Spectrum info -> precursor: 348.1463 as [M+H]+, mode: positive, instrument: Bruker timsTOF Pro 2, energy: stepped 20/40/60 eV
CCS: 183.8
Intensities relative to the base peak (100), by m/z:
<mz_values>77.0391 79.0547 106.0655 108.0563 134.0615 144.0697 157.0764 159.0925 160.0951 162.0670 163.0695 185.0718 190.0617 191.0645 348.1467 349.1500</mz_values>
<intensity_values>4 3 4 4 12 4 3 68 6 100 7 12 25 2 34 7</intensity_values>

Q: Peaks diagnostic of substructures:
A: 77.0391 = phenyl
Q: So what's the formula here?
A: C19H17N5O2
Q: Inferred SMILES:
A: Cc1[nH]c2ccnn2c(=O)c1CC(=O)Nc1ccc(C)c2ncccc12
Q: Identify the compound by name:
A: 2-{5-methyl-7-oxo-4H,7H-pyrazolo[1,5-a]pyrimidin-6-yl}-N-(8-methylquinolin-5-yl)acetamide
